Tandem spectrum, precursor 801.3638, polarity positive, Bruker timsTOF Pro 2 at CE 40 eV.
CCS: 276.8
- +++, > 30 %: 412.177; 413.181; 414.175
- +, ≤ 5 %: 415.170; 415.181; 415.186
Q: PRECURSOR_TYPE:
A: [2M+Na]+
Q: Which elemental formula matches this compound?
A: C21H28ClN3O2
